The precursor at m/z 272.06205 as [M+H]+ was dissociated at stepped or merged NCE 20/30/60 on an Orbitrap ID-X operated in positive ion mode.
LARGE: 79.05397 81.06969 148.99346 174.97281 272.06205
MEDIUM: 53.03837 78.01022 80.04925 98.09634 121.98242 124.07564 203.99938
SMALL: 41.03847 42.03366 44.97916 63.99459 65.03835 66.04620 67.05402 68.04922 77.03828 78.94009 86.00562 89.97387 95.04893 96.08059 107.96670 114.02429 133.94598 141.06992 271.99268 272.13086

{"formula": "C11H14ClN3OS", "smiles": "Cc1nsc(NC(=O)N2CC3CCCC32)c1Cl"}
